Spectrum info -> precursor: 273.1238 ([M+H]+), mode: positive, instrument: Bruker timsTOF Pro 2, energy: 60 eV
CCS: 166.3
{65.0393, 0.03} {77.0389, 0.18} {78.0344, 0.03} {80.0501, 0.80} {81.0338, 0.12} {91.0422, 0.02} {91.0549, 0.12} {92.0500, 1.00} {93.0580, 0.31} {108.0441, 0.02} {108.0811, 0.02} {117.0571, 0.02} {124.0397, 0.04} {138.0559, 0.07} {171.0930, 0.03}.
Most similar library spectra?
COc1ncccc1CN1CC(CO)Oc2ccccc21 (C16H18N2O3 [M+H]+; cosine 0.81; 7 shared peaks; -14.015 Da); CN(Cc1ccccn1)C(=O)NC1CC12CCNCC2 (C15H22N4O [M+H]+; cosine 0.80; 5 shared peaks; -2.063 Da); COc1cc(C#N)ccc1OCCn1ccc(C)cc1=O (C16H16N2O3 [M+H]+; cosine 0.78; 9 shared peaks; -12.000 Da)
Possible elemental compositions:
C15H16N2O3 (+1.6 ppm), C13H18F2N2S (+2.4 ppm), C13H21O4P (-4.5 ppm), C10H17ClN6O (+4.7 ppm), C9H18F2N2O5 (-6.8 ppm); 27 CHNOPSFCl formulas within 10 ppm
What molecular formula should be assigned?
C15H16N2O3
Fragmentation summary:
138.0559 C7H8NO2+, 93.0580 C6H7N+, 92.0500 C6H6N+, 80.0501 C5H6N+, 77.0389 C6H5+
Give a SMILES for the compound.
C(=O)(OCc1cccc(OCC)n1)c1cncc(C)c1
